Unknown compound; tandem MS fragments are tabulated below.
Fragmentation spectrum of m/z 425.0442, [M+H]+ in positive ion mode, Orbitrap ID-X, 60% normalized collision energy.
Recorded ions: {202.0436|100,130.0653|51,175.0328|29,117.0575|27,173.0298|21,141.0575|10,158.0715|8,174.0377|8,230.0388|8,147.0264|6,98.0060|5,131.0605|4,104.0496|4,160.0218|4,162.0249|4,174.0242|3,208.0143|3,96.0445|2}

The [M+H]+ assignment implies a neutral mass of 425.0442 - 1.0073 = 424.0369 Da.
Formula: C18H12ClF3N4OS, -0.8 ppm, RDBE 13 (one of 163 candidates at 5 ppm).
Fragment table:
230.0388 C11H8N3OS+, loss of C7H5ClF3N
202.0436 C10H8N3S+, loss of C8H5ClF3NO
158.0715 C9H8N3+, loss of C9H5ClF3NOS
For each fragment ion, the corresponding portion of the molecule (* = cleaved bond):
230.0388 *C(=O)CSc1ccc(-c2ccccn2)nn1
202.0436 *CSc1ccc(-c2ccccn2)nn1
158.0715 *c1ccc(-c2ccccn2)nn1
Answer: C18H12ClF3N4OS, O=C(CSc1ccc(-c2ccccn2)nn1)Nc1cc(C(F)(F)F)ccc1Cl
